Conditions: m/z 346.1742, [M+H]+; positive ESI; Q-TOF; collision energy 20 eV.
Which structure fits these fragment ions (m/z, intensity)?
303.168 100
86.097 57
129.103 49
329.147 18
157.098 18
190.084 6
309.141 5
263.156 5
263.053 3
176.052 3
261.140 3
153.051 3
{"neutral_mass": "345.1664", "precursor_ion": "C16H23F3N3O2+", "formula": "C16H22F3N3O2", "rdbe": "6", "groups": "amide, urea, benzene ring, trifluoromethyl", "smiles": "FC(F)(F)c1ccc(CCNC(=O)C(CC(C)C)NC(N)=O)cc1", "name": "2-(carbamoylamino)-4-methyl-N-{2-[4-(trifluoromethyl)phenyl]ethyl}pentanamide"}
